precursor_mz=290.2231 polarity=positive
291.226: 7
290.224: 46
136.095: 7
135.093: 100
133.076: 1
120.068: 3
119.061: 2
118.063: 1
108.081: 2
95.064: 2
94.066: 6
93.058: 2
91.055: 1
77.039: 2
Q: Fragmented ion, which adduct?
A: [M+H]+
Q: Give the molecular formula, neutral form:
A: C17H27N3O
Q: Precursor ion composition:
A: C17H28N3O+
Q: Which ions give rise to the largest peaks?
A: 135.093 C8H11N2+; 94.066 C6H8N+
Q: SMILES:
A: C1CCC(C(=O)NC2CCCc3c2cnn3C)CC1(C)C
Q: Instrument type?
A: Bruker timsTOF Pro 2
Q: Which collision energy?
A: stepped 20/40/60 eV
Q: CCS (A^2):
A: 181.8
